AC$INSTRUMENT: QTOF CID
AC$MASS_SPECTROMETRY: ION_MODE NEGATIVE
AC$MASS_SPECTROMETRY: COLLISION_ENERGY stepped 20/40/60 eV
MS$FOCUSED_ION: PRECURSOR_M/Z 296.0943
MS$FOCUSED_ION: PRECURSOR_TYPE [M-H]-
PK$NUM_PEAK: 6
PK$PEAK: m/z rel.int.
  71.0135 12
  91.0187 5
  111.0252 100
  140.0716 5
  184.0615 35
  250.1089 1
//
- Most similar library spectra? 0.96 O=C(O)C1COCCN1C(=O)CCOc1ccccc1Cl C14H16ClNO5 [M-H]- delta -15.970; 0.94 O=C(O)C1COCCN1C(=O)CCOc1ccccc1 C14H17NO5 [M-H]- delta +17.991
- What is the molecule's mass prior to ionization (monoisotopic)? 297.1013
- Formulas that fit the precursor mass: C10H12F5N5 (+1.0 ppm), C14H16FNO5 (+1.1 ppm), C15H20FNS2 (-1.8 ppm), C11H16N5O3P (+8.4 ppm); 32 CHNOPSFCl formulas within 10 ppm
- What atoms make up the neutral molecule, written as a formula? C14H16FNO5
- Groups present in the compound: carboxylic acid, amide, benzene ring, morpholine, aryl fluoride
- Which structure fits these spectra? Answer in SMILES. O=C(O)C1COCCN1C(=O)CCOc1ccccc1F
